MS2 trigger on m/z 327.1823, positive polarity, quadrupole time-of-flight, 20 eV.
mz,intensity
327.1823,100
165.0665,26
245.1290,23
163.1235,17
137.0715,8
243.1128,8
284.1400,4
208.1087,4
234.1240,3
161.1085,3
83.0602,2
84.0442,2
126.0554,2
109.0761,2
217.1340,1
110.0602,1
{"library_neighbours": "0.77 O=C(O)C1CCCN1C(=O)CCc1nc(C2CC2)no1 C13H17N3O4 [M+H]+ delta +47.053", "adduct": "[M+H]+", "neutral_mass": "326.1743", "candidate_formulas": "C18H22N4O2 (+2.3 ppm), C16H32Cl2O2 (-8.9 ppm), C11H27N4O5P (+9.6 ppm); 33 CHNOPSFCl formulas within 10 ppm", "formula": "C18H22N4O2", "smiles": "O=C(CCc1nc(C2CC2)no1)N1CCN(c2ccccc2)CC1"}
